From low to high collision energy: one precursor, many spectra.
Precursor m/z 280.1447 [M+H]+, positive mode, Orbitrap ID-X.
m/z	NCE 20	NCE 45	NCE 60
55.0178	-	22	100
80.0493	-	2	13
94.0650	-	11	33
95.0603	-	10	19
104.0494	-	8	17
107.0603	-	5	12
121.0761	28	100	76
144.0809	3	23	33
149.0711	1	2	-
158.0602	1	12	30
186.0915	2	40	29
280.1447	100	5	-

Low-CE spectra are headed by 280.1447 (C17H18N3O+); high-CE spectra are headed by 55.0178 (C3H3O+).
{"formula": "C17H17N3O", "name": "Ramosetron", "smiles": "Cn1cc(C(=O)C2CCc3nc[nH]c3C2)c2ccccc21"}
